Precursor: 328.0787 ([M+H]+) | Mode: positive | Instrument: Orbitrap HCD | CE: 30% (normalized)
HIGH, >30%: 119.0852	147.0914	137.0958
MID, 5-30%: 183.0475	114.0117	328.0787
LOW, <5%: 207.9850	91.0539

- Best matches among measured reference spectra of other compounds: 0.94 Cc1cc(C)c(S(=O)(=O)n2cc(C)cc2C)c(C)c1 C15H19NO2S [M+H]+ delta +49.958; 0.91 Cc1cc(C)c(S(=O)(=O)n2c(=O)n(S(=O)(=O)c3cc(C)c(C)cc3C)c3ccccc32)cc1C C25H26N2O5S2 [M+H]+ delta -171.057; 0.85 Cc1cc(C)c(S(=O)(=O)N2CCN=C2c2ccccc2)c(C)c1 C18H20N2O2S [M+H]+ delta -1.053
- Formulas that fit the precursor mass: C13H17N3O3S2 (+0.9 ppm), C8H18ClF3N3O3P (-3.7 ppm), C10H15F6NO2S (-4.1 ppm), C10H15F2N3O5S (+4.2 ppm), C18H14FNO2S (-4.6 ppm); 39 CHNOPSFCl formulas within 5 ppm
- Which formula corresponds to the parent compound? C13H17N3O3S2
- Which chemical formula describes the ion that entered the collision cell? C13H18N3O3S2+
- Which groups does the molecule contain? methoxy; sulfonamide; benzene ring
- Structure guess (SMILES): COCc1nnc(NS(=O)(=O)c2c(C)cc(C)cc2C)s1
